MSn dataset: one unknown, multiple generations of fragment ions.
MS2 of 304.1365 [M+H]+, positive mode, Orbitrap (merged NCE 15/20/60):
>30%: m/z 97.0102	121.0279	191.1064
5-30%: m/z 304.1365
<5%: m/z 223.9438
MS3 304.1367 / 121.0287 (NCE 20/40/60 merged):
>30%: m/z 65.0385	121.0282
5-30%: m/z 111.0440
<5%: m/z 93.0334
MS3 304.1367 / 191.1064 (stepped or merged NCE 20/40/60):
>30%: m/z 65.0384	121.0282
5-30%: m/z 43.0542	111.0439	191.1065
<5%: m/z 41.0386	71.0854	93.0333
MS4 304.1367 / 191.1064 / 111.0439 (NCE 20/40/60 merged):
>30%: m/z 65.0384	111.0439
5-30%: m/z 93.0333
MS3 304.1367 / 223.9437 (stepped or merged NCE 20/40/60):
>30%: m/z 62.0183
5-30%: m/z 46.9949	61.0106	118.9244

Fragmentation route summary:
C17H22NO2S+, minus C10H17NS gives C7H5O2+
C17H22NO2S+, minus C5H7NS gives C12H15O2+
{"formula": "C17H21NO2S", "name": "4-(3-methylbutoxy)-N-(thiophen-2-ylmethyl)benzamide", "smiles": "CC(C)CCOc1ccc(C(=O)NCc2cccs2)cc1"}
